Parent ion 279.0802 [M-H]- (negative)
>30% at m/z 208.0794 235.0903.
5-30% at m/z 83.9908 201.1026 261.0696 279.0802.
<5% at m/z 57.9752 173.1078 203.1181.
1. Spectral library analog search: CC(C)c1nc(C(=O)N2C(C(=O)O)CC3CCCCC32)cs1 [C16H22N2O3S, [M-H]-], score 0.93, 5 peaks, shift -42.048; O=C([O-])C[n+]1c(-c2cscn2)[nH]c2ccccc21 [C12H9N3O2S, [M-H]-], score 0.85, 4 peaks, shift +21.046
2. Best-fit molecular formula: C13H16N2O3S
3. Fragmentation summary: 261.0696 C13H13N2O2S-, 235.0903 C12H15N2OS-, 208.0794 C11H14NOS-, 83.9908 C3H2NS-
4. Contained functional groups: carboxylic acid; amide; pyrrolidine; thiazole
5. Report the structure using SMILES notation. O=C(O)C1CC2CCCCC2N1C(=O)c1cscn1
6. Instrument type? Orbitrap ID-X
7. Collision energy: 30% (normalized)
